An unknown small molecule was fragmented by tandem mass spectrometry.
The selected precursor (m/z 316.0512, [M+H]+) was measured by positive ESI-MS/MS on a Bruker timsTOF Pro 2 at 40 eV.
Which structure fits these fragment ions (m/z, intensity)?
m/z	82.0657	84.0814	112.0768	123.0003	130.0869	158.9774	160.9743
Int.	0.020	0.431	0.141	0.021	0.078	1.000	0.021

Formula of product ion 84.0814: C5H10N+. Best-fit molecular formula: C14H15Cl2NO3. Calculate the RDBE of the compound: 7. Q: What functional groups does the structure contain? carboxylic acid, amide, benzene ring, pyrrolidine, aryl chloride. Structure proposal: CC1(C(=O)O)CCN(C(=O)Cc2ccc(Cl)c(Cl)c2)C1. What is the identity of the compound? 1-[2-(3,4-dichlorophenyl)acetyl]-3-methylpyrrolidine-3-carboxylic acid.
